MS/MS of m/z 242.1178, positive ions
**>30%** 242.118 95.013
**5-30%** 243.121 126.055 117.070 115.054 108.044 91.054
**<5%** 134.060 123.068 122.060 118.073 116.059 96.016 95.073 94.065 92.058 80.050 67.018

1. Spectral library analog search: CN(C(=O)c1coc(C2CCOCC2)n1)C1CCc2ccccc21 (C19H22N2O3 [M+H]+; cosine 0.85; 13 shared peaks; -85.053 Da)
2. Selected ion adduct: [M+H-CH3OH]+
3. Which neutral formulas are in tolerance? C8H21ClFN5O2 (-0.2 ppm), C7H21FN5O3P (+0.5 ppm), C16H19NO3 (+0.9 ppm), C9H19N7OS (-1.6 ppm), C11H22F3NOS (-2.5 ppm); 14 CHNOPSFCl formulas within 10 ppm
4. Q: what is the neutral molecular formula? C16H19NO3
5. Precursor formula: C15H16NO2+
6. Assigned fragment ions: 117.070 C9H9+, 115.054 C9H7+, 95.013 C5H3O2+
7. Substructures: amide; methoxy; benzene ring; furan
8. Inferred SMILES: c1cccc(CC(COC)N(C)C(=O)c2ccoc2)c1
9. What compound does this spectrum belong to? N-(1-methoxy-3-phenylpropan-2-yl)-N-methylfuran-3-carboxamide
10. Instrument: Bruker timsTOF Pro 2
11. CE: stepped 20/40/60 eV
12. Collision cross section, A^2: 149.9
